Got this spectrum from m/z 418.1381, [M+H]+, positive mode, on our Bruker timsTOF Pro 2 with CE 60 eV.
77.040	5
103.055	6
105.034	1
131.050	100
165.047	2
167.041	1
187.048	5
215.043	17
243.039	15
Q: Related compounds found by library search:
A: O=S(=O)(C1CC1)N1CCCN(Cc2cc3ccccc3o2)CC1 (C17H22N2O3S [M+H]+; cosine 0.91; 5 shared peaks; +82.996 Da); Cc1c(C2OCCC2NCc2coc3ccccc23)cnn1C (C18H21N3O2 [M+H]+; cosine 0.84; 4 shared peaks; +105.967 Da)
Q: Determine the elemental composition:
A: C21H18F3N3O3
Q: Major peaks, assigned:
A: 243.039 C10H6F3N2O2+; 215.043 C9H6F3N2O+; 187.048 C8H6F3N2+
Q: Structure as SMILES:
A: CCN(Cc1cc2ccccc2o1)C(=O)c1ccc2[nH]c(=O)n(CC(F)(F)F)c2c1
